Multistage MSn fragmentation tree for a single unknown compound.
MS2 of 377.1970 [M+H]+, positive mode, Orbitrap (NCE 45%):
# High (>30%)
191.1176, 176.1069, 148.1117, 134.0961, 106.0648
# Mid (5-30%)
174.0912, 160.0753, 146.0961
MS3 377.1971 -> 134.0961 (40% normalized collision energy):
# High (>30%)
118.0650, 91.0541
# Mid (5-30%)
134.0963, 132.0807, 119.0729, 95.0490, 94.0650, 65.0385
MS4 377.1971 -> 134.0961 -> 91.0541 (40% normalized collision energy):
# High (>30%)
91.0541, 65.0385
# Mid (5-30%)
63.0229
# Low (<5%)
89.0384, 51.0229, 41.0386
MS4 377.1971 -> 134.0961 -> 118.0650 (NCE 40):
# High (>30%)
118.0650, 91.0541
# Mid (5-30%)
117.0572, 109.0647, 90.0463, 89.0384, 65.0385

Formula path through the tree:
C22H25N4O2+ -(C13H13N3O2)-> C9H12N+ -(C2H5N)-> C7H7+
C22H25N4O2+ -(C13H13N3O2)-> C9H12N+ -(CH4)-> C8H8N+
Q: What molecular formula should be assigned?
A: C22H24N4O2
Q: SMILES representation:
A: CN(C)c1cccc(CCc2nc(C3CC(=O)N(c4ccccc4)C3)no2)c1
